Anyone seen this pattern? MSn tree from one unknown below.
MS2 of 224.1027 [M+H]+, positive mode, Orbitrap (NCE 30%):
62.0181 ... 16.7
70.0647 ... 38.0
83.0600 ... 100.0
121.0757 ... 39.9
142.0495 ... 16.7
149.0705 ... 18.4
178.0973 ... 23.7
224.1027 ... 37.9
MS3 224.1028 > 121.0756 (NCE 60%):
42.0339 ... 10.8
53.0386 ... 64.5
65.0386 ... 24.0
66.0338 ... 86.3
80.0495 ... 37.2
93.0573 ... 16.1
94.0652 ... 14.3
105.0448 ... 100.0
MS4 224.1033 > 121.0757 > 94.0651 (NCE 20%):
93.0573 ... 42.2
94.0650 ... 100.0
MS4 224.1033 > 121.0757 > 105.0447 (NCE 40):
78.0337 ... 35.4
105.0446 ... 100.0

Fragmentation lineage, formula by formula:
C10H14N3O3+ -(C3H5NO3)-> C7H9N2+ -(CHN)-> C6H8N+
C10H14N3O3+ -(C3H5NO3)-> C7H9N2+ -(CH4)-> C6H5N2+
Molecular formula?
C10H13N3O3
Structural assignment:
CN1C(=O)CC(C(=O)O)C1c1ccnn1C
